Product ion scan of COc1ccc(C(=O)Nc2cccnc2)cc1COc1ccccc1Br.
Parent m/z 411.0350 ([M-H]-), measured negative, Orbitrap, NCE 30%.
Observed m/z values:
over 30%: [78.9183 [Br-]; 211.0868 [C13H11N2O-]; 239.0817 [C14H11N2O2-]; 240.0895 [C14H12N2O2-]]
5 to 30%: [170.9445 [C6H4BrO-]; 210.0786 [C13H10N2O-]; 225.0660 [C13H9N2O2-]; 411.0345 [C20H16BrN2O3-]]
up to 5%: [93.0453 [C5H5N2-]; 379.0062 [C19H12BrN2O2-]]
